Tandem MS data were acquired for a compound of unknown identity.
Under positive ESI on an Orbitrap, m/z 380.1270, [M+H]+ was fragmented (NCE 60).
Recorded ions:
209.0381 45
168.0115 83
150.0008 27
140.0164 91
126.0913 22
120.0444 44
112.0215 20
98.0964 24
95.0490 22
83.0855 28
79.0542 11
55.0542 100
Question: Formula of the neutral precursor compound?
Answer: C17H21N3O5S
Question: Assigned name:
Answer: METHYL [3-(1-AZEPANYLCARBONYL)-4,4-DIOXIDO-1H-4,1,2-BENZOTHIADIAZIN-1-YL]ACETATE
Question: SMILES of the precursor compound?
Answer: COC(=O)CN1N=C(C(=O)N2CCCCCC2)S(=O)(=O)c2ccccc21
